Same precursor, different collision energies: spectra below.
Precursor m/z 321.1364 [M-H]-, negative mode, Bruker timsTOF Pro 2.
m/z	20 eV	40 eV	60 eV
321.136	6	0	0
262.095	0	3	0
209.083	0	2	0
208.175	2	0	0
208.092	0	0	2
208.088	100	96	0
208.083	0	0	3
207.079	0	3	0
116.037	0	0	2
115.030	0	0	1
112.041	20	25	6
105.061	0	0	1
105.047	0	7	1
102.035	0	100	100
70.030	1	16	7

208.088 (C13H10N3-) is most intense at low collision energy but is overtaken by 102.035 (C7H4N-) at high collision energy.
fragments: 208.088 C13H10N3-; 112.041 C5H6NO2-; 102.035 C7H4N-; 70.030 C3H4NO-
formula: C18H18N4O2
smiles: NC(=O)CCCC(=O)Nc1ccc(-n2ncc3ccccc32)cc1
